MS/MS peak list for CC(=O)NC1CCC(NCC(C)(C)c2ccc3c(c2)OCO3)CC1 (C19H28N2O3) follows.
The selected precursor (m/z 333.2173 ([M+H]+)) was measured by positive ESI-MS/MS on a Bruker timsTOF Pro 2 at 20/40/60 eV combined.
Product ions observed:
LARGE: 333.218 [C19H29N2O3+] 177.092 [C11H13O2+] 135.045
MEDIUM: 157.135 [C8H17N2O+] 147.082 [C10H11O+] 140.108 [C8H14NO+] 119.086 [C9H11+] 91.055 [C7H7+]
Ion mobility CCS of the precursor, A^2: 180.7
